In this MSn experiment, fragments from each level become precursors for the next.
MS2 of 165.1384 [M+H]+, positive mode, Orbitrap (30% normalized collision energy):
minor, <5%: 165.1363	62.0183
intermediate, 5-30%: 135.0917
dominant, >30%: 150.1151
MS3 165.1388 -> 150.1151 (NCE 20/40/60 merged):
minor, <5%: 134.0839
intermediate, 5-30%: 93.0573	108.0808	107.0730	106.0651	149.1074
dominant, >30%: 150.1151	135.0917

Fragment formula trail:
C10H17N2+ -(CH3)-> C9H14N2+
FORMULA: C10H16N2
SMILES: CN(C)c1ccc(N(C)C)cc1
